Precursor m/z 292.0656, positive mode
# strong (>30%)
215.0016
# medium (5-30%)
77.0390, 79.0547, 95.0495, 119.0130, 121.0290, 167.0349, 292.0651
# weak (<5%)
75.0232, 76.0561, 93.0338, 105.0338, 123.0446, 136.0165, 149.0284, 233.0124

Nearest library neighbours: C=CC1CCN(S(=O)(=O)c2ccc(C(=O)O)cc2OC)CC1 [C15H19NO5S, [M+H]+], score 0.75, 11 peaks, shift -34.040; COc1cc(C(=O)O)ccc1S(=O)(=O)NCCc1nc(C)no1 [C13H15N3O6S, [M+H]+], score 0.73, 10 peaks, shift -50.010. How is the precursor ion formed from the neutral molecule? [M+H]+. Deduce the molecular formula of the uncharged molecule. C11H14FNO5S. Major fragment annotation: 215.0016 C8H7O5S+, 121.0290 C7H5O2+, 119.0130 C7H3O2+, 105.0338 C7H5O+, 95.0495 C6H7O+, 79.0547 C6H7+, 77.0390 C6H5+, 76.0561 C3H7FN+. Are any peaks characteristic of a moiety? 105.0338 = benzoyl; 77.0390 = phenyl. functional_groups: carboxylic acid; methoxy; sulfonamide; benzene ring. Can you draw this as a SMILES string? COc1cc(C(=O)O)ccc1S(=O)(=O)N(C)CCF. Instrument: Bruker timsTOF Pro 2. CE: 20/40/60 eV combined. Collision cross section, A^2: 158.1.
